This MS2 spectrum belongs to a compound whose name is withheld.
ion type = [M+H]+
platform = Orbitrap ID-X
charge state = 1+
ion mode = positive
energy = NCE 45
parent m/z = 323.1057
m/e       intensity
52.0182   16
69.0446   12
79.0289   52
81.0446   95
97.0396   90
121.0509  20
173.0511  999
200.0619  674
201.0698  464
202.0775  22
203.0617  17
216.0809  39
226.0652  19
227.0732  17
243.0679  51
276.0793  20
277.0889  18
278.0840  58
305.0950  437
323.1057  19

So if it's [M+H]+, the molecule itself is 323.1057 - 1.0073 = 322.0984 Da.
Accurate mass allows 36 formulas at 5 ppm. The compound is C16H11FN6O (+1.8 ppm, 14 rings plus double bonds).
Key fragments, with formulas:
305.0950 C16H10FN6+, loss of water (H2O)
243.0679 C12H8FN4O+, loss of C4H4N2
200.0619 C11H7FN3+, loss of C5H5N3O
81.0446 C4H5N2+, loss of C12H7FN4O
79.0289 C4H3N2+, loss of C12H9FN4O
Annotated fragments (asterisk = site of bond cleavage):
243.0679 *C(=O)NNc1nc2cc(F)ccc2n2cccc12
200.0619 *Nc1nc2cc(F)ccc2n2cccc12
81.0446 *c1cnccn1
79.0289 *c1cnccn1
Class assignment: Organoheterocyclic compounds > Diazanaphthalenes > Benzodiazines
We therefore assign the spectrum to O=C(NNc1nc2cc(F)ccc2n2cccc12)c1cnccn1, a compound of formula C16H11FN6O.
